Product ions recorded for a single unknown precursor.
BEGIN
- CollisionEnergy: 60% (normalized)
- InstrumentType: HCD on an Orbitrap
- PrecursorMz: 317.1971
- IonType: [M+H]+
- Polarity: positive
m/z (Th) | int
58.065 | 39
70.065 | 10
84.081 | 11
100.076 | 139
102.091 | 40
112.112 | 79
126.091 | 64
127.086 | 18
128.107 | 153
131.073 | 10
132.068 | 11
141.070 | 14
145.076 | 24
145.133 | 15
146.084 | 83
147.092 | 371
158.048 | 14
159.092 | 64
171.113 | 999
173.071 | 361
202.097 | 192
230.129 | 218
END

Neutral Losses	C4H9NO (morpholine) to 230.129
Formula	C17H24N4O2
Smiles	Cn1cc(NC(=O)NCCCN2CCOCC2)c2ccccc21
